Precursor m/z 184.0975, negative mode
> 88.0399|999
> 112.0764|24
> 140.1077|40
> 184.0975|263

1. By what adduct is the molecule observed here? [M-H]-
2. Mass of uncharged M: 185.1052
3. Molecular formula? C9H15NO3
4. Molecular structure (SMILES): CC(NC(=O)C1CCCC1)C(=O)O
5. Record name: 2-(cyclopentylformamido)propanoic acid
6. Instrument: Orbitrap ID-X
7. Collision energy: 30% (normalized)
